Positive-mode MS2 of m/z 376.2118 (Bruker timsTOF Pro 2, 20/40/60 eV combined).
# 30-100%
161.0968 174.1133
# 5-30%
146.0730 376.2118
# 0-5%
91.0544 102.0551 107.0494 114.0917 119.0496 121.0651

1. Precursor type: [M+H]+
2. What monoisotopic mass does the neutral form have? 375.2046
3. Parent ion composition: C21H30NO5+
4. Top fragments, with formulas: 174.1133 C8H16NO3+; 161.0968 C11H13O+; 146.0730 C10H10O+; 121.0651 C8H9O+; 91.0544 C7H7+
5. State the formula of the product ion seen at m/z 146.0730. C10H10O+
6. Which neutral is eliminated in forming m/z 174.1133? C13H14O2
7. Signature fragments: 91.0544 = benzyl/tropylium
8. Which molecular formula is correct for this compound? C21H29NO5
9. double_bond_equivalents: 8
10. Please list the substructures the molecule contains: carboxylic acid; amide; methoxy; benzene ring
11. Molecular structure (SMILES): OC(=O)CCN(C(=O)CC1CCCc2cc(OC)ccc21)C1CCOCC1
12. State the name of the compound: 3-[2-(6-methoxy-1,2,3,4-tetrahydronaphthalen-1-yl)-N-(oxan-4-yl)acetamido]propanoic acid
